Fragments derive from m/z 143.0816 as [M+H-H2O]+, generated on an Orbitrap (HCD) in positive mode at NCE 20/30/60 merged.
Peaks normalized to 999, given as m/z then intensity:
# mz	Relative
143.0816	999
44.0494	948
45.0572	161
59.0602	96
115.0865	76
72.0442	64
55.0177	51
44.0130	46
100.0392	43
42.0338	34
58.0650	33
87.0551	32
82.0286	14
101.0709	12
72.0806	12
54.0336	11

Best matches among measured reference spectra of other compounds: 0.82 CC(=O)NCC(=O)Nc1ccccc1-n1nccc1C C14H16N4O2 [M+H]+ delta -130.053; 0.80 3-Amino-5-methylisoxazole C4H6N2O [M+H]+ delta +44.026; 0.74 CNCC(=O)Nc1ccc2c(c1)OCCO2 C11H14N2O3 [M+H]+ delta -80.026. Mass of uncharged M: 160.0848. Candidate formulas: C6H12N2O3 (+0.6 ppm). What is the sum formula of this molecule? C6H12N2O3. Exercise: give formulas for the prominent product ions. 59.0602 C2H7N2+; 45.0572 C2H7N+; 44.0494 C2H6N+. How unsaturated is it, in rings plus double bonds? 2. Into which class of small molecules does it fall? Fatty Acyls / Fatty acids and conjugates. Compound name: Daminozide. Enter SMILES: CN(C)NC(=O)CCC(=O)O.
